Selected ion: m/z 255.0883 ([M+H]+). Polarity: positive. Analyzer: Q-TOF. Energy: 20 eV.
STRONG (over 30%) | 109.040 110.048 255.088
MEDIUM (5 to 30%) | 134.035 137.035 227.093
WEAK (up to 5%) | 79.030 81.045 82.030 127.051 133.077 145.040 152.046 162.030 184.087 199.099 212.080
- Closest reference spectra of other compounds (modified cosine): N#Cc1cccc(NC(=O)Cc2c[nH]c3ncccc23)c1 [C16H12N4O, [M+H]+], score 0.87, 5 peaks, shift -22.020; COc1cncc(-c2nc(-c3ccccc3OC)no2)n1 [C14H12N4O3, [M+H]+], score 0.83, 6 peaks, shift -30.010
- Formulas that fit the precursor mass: C13H10N4O2 (+2.6 ppm), C11H15N2O3P (-4.0 ppm), C8H10F4N4O (+7.7 ppm); 18 CHNOPSFCl formulas within 10 ppm
- Determine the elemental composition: C13H10N4O2
- List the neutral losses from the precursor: CO (carbon monoxide) to 227.093
- Annotation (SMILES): COc1cncc(-c2nc(-c3ccccc3)no2)n1
